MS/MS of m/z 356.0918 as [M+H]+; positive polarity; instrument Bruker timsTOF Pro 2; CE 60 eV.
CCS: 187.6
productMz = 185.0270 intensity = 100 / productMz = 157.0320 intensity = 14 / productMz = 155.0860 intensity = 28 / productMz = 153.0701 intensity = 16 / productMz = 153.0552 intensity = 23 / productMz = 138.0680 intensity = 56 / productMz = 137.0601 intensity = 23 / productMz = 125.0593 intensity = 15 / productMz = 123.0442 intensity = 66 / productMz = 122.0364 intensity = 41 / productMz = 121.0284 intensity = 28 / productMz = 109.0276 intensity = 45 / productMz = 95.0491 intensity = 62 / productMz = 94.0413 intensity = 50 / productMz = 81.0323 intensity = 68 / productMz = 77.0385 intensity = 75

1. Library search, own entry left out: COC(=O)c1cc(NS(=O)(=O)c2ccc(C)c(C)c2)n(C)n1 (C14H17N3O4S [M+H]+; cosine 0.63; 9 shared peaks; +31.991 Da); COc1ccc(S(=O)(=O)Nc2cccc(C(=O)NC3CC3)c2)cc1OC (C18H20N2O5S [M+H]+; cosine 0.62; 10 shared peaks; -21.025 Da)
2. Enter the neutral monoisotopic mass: 355.0838
3. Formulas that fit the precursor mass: C14H17N3O6S (+2.0 ppm), C12H22NO7PS (-2.6 ppm), C12H19F6NS2 (-5.0 ppm), C7H20ClF2N7OS2 (+5.0 ppm); 112 CHNOPSFCl formulas within 10 ppm
4. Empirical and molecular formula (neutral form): C14H17N3O6S
5. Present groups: ester; methoxy; sulfonamide; benzene ring; pyrazole
6. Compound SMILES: CCOC(=O)c1cc(NS(=O)(=O)c2ccc(OC)c(OC)c2)[nH]n1
